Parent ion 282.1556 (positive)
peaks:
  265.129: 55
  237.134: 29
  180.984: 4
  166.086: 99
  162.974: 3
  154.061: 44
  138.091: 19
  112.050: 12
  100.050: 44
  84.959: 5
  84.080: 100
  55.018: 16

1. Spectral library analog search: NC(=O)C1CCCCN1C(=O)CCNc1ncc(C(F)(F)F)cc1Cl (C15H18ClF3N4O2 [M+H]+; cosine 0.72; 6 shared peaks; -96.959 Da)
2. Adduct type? [M+H]+
3. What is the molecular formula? C12H19N5O3
4. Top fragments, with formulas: 265.129 C12H17N4O3+, 166.086 C9H12NO2+, 84.080 C5H10N+
5. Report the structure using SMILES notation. Cn1cnn(CCC(=O)N2CCCCC2C(N)=O)c1=O
6. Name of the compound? 1-[3-(4-methyl-5-oxo-4,5-dihydro-1H-1,2,4-triazol-1-yl)propanoyl]piperidine-2-carboxamide
7. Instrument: Orbitrap ID-X
8. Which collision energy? NCE 15/20/60 merged
